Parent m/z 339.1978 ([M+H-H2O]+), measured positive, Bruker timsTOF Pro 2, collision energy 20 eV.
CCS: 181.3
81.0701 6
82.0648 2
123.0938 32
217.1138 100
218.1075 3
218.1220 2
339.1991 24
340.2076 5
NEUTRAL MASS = 356.2012
FORMULA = C20H25FN4O
FRAGMENTS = 217.1138 C13H14FN2+; 123.0938 C7H11N2+; 81.0701 C6H9+
RDBE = 10
SMILES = CC1(C)CN(C(=O)CC2(CN)CC2)C1c1nccn1-c1cccc(F)c1
